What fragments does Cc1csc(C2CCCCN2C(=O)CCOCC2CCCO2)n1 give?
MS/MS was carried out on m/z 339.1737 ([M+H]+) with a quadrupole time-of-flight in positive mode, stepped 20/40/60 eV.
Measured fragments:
+++ (over 30%): 84.0809; 100.0220; 339.1746. ++ (5 to 30%): 70.0652; 85.0649; 112.0220; 138.0374; 166.0690; 183.0957; 237.1060. + (up to 5%): 67.0543; 114.0376; 124.0762; 137.0298; 138.0916; 151.0453; 168.0615; 226.1444; 240.1592; 255.1165.
